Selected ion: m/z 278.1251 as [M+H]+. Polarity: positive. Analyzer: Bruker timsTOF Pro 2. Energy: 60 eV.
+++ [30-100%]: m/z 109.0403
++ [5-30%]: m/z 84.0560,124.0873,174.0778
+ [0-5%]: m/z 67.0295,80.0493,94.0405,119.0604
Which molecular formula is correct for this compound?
C12H15N5O3
SMILES:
Cc1cc(C(=O)Nc2ccn(C(C)(C)C(=O)O)n2)n[nH]1
